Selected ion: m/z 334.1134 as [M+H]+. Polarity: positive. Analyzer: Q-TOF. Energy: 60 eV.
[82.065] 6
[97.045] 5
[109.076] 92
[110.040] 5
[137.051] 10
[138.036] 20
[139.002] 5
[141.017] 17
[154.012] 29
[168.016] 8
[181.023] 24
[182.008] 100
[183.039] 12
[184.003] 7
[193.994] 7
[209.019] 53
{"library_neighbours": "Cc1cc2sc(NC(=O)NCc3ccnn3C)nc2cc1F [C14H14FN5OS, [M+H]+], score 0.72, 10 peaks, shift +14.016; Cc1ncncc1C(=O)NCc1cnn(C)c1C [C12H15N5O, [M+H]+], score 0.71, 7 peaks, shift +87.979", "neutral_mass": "333.1060", "formula": "C15H16FN5OS", "fragments": "209.019 C9H6FN2OS+, 183.039 C8H8FN2S+, 181.023 C8H6FN2S+, 154.012 C7H5FNS+, 109.076 C6H9N2+", "smiles": "Cc1cc2sc(NC(=O)NCCc3ccn(C)n3)nc2cc1F"}
